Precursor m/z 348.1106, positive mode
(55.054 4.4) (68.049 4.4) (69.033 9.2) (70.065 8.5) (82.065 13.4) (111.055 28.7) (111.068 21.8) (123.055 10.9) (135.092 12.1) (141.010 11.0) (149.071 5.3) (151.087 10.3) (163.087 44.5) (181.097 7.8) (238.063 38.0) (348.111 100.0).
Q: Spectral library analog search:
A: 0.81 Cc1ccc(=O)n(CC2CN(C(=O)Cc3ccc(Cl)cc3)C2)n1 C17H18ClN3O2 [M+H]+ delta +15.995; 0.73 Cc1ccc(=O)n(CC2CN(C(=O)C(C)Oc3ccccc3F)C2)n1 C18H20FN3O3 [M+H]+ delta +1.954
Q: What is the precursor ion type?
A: [M+H]+
Q: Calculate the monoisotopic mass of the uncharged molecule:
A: 347.1037
Q: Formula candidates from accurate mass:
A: C17H18ClN3O3 (-1.0 ppm), C10H18ClN9OS (-3.0 ppm), C11H18F4N3O3P (+3.3 ppm), C18H13F4N3 (-3.6 ppm); 38 CHNOPSFCl formulas within 5 ppm
Q: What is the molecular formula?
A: C17H18ClN3O3
Q: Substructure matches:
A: amide; benzene ring; aryl chloride
Q: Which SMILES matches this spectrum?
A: n1c(C)ccc(=O)n1CC1CN(C(=O)COc2cccc(Cl)c2)C1
Q: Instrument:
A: Orbitrap ID-X
Q: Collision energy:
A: NCE 20/30/60 merged
